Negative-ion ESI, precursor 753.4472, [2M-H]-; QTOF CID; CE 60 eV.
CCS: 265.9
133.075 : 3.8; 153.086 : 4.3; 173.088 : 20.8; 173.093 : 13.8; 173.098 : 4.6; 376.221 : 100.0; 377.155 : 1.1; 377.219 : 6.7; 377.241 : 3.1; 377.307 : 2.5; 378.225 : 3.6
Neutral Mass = 377.2279
Formula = C21H29F2N3O
Fragments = 376.221 C21H28F2N3O-; 173.088 C8H11F2N2-; 133.075 C8H9N2-
Smiles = CC(C)Cn1cc(C(F)F)c(C(=O)Nc2c(C(C)C)cccc2C(C)C)n1
Name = N-[2,6-bis(propan-2-yl)phenyl]-4-(difluoromethyl)-1-(2-methylpropyl)-1H-pyrazole-3-carboxamide
